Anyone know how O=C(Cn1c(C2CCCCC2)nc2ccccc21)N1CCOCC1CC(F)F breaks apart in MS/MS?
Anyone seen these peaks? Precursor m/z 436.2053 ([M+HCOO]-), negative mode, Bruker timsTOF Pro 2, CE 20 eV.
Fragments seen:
87.0252 3
257.1299 12
350.1886 12
370.1947 43
390.2013 100
